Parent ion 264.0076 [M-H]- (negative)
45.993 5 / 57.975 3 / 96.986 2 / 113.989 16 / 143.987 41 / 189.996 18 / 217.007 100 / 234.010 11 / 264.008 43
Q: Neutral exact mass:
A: 265.0157
Q: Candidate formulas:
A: C7H11ClF3NO2S (-0.9 ppm), C8H9F2N3OS2 (-2.4 ppm), C10H7N3O4S (-3.2 ppm), C10H10ClF2NOS (+3.4 ppm); 19 CHNOPSFCl formulas within 5 ppm
Q: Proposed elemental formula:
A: C10H7N3O4S
Q: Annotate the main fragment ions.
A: 234.010 C10H6N2O3S-; 217.007 C10H5N2O2S-; 143.987 C3H2N3O2S-; 113.989 C3H2N2OS-; 45.993 NO2-
Q: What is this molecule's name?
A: Tizoxanide
Q: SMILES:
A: c1(NC(=O)c2ccccc2O)ncc([N+](=O)[O-])s1
Q: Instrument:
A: Orbitrap ID-X
Q: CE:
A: 20% (normalized)
